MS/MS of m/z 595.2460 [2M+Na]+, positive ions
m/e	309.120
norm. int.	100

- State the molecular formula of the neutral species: C14H17F3N2O
- Formula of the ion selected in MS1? C28H34F6N4NaO2+
- Instrument: Bruker timsTOF Pro 2
- Which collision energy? 20/40/60 eV combined
- CCS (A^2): 229.7
